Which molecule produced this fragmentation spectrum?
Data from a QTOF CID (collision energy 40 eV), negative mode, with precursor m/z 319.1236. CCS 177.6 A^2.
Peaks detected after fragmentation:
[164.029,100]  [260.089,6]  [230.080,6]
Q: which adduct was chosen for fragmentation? [M-H]-
neutral_monoisotopic_mass: 320.1307
Which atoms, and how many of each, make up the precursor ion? C15H19N4O2S-
Fragment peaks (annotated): 164.029 C7H6N3S-
The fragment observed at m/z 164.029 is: C7H6N3S-
Proposed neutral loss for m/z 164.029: C8H13NO2
What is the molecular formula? C15H20N4O2S
Rings/DBs: 8
Identify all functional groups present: amide; thiophene; pyrimidine
Assigned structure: Cc1csc2c(NC(CC(N)=O)C3CCOCC3)ncnc12
